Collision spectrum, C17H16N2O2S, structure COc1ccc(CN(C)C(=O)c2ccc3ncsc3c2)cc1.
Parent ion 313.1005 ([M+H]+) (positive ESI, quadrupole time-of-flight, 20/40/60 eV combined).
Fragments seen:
Strong at m/z 121.0652 [C8H9O+].
Medium at m/z 77.0390 [C6H5+] 78.0462 [C6H6+] 91.0545 [C7H7+] 162.0015 [C8H4NOS+].
Weak at m/z 134.0063 [C7H4NS+] 313.0999 [C17H17N2O2S+].
